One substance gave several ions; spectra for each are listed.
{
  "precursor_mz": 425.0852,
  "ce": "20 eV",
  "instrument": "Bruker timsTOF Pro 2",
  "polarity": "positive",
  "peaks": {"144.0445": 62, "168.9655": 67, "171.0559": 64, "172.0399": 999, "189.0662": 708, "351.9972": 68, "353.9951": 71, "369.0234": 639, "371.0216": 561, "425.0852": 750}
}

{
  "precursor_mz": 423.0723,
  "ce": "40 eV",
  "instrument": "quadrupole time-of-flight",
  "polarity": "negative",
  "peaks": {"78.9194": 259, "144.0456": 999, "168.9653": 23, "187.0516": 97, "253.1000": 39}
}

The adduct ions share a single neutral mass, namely 424.0779 from 425.0852 as [M+H]+; 424.0796 from 423.0723 as [M-H]-.
{"formula": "C22H21BrN2O2", "fragments": "from the [M-H]- precursor, 253.1000 C15H13N2O2-; 187.0516 C10H7N2O2-; 144.0456 C9H6NO-; 78.9194 Br-", "smiles": "O=C(NC(Cc1cccc(Br)c1)CC1CC1)c1cc2ccccc2c(=O)[nH]1"}
